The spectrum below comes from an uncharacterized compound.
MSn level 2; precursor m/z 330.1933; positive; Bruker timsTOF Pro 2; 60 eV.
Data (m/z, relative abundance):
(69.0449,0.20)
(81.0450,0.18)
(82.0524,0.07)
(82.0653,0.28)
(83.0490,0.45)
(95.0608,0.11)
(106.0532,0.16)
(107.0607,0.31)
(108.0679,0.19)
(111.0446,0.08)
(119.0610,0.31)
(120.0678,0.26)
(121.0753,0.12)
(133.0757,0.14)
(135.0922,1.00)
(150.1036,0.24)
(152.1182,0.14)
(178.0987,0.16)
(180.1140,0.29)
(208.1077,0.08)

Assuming [M+H]+, subtracting the adduct gives 330.1933 - 1.0073 = 329.1860 Da for the neutral.
Mass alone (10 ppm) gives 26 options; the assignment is C17H23N5O2, error +2.6 ppm, RDBE 9.
Key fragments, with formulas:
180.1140 C9H14N3O+, loss of C8H10N2O
135.0922 C8H11N2+, loss of C9H13N3O2
120.0678 C7H8N2+, loss of C10H16N3O2
119.0610 C7H7N2+, loss of C10H17N3O2
107.0607 C6H7N2+, loss of C11H17N3O2
83.0490 C5H7O+, loss of C12H17N5O
82.0653 C5H8N+, loss of C12H16N4O2
The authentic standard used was rac-1-[(2R,3R)-3-[(1H-imidazol-1-yl)methyl]oxolane-2-carbonyl]-4-(1H-imidazol-2-yl)piperidine, C17H23N5O2, SMILES O=C(C1OCCC1Cn1ccnc1)N1CCC(c2ncc[nH]2)CC1.
